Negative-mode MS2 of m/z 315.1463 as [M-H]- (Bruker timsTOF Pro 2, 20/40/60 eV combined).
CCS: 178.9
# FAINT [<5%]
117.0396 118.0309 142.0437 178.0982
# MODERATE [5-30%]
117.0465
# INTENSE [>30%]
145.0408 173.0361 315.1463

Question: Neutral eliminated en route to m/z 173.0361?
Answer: C7H14N2O
Question: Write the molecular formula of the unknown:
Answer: C16H20N4O3
Question: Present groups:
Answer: amide, benzene ring, pyrrolidine, imidazole
Question: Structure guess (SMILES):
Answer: C(C(=O)N1CCCC1C(=O)N(C)C)n1c(=O)[nH]c2ccccc21
